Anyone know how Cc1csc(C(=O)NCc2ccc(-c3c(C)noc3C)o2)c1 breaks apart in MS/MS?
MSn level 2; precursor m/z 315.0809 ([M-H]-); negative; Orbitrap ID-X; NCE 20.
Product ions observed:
ABUNDANT: [41.9980 [CNO-]	97.0111 [C5H5S-]	125.0350	162.0549 [C9H8NO2-]	315.0800 [C16H15N2O3S-]]
